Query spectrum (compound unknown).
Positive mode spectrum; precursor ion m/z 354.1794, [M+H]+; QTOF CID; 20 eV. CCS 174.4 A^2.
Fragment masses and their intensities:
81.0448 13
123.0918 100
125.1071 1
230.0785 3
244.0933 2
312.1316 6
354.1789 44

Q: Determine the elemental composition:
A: C18H22F3N3O
Q: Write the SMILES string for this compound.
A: CC(C)n1nccc1CN1CC(O)CC1c1ccccc1C(F)(F)F
Q: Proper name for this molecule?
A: 1-{[1-(propan-2-yl)-1H-pyrazol-5-yl]methyl}-5-[2-(trifluoromethyl)phenyl]pyrrolidin-3-ol
